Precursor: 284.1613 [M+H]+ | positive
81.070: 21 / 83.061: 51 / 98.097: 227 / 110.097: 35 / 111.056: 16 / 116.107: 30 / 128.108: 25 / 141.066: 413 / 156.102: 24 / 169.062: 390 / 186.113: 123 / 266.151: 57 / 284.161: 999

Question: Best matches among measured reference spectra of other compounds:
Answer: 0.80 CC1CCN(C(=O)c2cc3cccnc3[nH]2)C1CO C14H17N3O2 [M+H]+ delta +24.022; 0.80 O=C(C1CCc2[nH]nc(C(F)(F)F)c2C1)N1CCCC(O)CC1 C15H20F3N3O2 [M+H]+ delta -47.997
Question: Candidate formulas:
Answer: C13H27ClFNS (+1.2 ppm), C13H21N3O4 (+2.9 ppm), C11H23F2N3OS (+3.7 ppm), C13H24ClF2NO (+9.1 ppm); 18 CHNOPSFCl formulas within 10 ppm
Question: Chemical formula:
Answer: C13H21N3O4
Question: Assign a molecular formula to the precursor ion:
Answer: C13H22N3O4+
Question: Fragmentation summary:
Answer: 266.151 C13H20N3O3+, 186.113 C9H16NO3+, 169.062 C7H9N2O3+, 141.066 C6H9N2O2+, 98.097 C6H12N+
Question: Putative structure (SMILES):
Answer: CCc1noc(COCC(=O)N2CC(O)CCC2C)n1
Question: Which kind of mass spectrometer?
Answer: Bruker timsTOF Pro 2
Question: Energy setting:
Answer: 20 eV
Question: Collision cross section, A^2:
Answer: 165.1
